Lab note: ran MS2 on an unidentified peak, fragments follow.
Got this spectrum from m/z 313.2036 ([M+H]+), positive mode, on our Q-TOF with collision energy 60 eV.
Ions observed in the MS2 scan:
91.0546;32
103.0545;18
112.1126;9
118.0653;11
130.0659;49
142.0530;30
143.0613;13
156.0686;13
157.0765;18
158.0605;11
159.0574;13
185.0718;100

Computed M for [M+H]+: 313.2036 - 1.0073 = 312.1963
Filtering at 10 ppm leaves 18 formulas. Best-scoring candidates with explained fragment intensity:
C18H24N4O +4.2 ppm, 96%
C8H22F2N10O +5.5 ppm, 59%
C11H21FN10 +9.1 ppm, 51%
Result: C18H24N4O explains the most MS/MS signal at +4.2 ppm, RDBE 9.
Key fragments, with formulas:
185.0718 C11H9N2O+, loss of C7H16N2
159.0574 C9H7N2O+, loss of C9H18N2
157.0765 C10H9N2+, loss of C8H16N2O
156.0686 C10H8N2+, loss of C8H17N2O
143.0613 C9H7N2+, loss of C9H18N2O
142.0530 C9H6N2+, loss of C9H19N2O
91.0546 C7H7+, loss of C11H18N4O
Possible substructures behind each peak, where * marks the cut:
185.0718 *C(=O)c1cnn(-c2ccccc2C)c1
157.0765 *c1cnn(-c2ccccc2C)c1
156.0686 *c1cnn(-c2ccccc2C)c1
143.0613 *c1cnn(-c2ccccc2*)c1
So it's Cc1ccccc1-n1cc(C(=O)N2CCCCC2C(C)N)cn1, which fits C18H24N4O.
